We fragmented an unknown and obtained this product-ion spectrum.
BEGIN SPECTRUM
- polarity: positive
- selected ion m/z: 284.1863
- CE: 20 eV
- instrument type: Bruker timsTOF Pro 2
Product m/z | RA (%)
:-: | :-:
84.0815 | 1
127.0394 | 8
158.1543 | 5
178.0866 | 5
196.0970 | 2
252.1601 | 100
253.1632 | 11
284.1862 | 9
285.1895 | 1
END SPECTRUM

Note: [M+H]+ assumed; M = 284.1863 - 1.0073 = 283.1790 Da.
11 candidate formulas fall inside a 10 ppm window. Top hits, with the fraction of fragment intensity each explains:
C8H25N7O2S -0.1 ppm, 75%
C15H25NO4 +2.3 ppm, 86%
C13H27F2NOS +3.1 ppm, 86%
Result: C15H25NO4 (+2.3 ppm, RDBE 4). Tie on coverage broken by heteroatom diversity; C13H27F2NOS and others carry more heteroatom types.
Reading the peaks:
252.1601 C14H22NO3+, loss of methanol (CH4O)
178.0866 C10H12NO2+, loss of C5H14O2
158.1543 C9H20NO+, loss of C6H6O3
127.0394 C6H7O3+, loss of C9H19NO
Which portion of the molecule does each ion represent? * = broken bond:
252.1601 *C(=O)C1CC1C(=O)N1CCC(OCC(C)C)CC1
178.0866 *C(=O)C1CC1C(=O)N1CCC(*)CC1
158.1543 *N1CCC(OCC(C)C)CC1
127.0394 *C(=O)C1CC1C(=O)OC
So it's COC(=O)C1CC1C(=O)N1CCC(OCC(C)C)CC1, which fits C15H25NO4.
